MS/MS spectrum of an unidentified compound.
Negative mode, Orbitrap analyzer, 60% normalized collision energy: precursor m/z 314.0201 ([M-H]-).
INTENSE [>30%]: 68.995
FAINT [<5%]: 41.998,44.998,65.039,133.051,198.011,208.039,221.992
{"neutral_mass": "315.0274", "formula": "C14H9ClF3NO2", "np_class": "Alkaloids / Tryptophan alkaloids", "name": "efavirenz", "smiles": "O=C1Nc2ccc(Cl)cc2C(C#CC2CC2)(C(F)(F)F)O1", "main_genus": "Stachybotrys"}
